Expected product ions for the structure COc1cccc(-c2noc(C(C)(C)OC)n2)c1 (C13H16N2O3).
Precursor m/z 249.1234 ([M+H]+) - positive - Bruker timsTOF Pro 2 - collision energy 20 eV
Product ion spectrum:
strong (>30%): 73.066 [C4H9O+] 217.097 [C12H13N2O2+]
medium (5-30%): 134.099 174.090 189.103 [C11H13N2O+] 204.113
weak (<5%): 177.066 [C9H9N2O2+]
